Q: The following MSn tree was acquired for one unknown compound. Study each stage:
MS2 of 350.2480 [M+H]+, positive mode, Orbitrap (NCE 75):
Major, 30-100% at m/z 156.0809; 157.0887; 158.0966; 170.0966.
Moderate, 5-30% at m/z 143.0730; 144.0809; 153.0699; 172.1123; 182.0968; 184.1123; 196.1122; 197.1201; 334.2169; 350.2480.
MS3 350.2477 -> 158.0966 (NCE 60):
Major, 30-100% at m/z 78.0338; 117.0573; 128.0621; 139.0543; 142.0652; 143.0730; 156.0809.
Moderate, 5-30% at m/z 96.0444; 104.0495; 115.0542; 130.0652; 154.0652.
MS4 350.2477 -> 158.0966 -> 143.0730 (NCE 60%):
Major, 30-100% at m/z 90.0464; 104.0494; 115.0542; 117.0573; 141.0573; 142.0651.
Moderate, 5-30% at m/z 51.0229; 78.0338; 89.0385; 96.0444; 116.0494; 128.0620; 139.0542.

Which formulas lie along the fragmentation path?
C24H32NO+ -(C13H20O)-> C11H12N+ -(CH3)-> C10H9N+
Question: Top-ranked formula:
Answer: C24H31NO
Question: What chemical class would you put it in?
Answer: Androstane steroids
Question: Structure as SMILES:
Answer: CC12CCC(O)CC1=CCC1C2CCC2(C)C(c3cccnc3)=CCC12
Question: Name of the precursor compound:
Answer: Abiraterone
